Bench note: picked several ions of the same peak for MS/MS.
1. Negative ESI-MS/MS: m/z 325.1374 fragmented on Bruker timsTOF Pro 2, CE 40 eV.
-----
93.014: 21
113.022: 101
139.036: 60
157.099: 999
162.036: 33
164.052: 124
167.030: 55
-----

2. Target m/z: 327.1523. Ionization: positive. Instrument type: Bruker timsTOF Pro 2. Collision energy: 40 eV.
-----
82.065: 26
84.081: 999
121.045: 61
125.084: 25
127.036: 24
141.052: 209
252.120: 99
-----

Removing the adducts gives 326.1447 from 325.1374 as [M-H]-; 326.1450 from 327.1523 as [M+H]+.
Which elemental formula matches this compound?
C16H20F2N2O3
What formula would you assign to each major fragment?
from the [M-H]- precursor, 164.052 C9H7FNO-; 162.036 C9H5FNO-; 157.099 C7H13N2O2-; 139.036 C8H5F2-; 113.022 C6H3F2-
Proposed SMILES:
C1CN(C(=O)CCc2cc(F)ccc2F)CC1(C)NCC(=O)O
Name:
2-({1-[3-(2,5-difluorophenyl)propanoyl]-3-methylpyrrolidin-3-yl}amino)acetic acid
